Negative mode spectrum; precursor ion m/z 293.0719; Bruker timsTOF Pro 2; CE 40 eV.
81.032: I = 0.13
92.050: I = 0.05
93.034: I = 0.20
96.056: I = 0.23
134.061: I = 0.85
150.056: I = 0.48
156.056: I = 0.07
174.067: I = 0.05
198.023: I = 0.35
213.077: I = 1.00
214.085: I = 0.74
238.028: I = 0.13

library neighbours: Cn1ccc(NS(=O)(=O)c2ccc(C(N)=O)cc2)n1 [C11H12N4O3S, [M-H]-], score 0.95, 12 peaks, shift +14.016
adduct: [M-H]-
candidate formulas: C13H20Cl2O3 (+0.8 ppm), C8H17ClF2N2O5 (-0.8 ppm), C10H8F2N8O (+0.9 ppm), C12H14N4O3S (+1.8 ppm), C8H16F2O9 (+10.0 ppm); 50 CHNOPSFCl formulas within 10 ppm
formula: C12H14N4O3S
smiles: CNC(=O)c1ccc(S(=O)(=O)Nc2ccn(C)n2)cc1
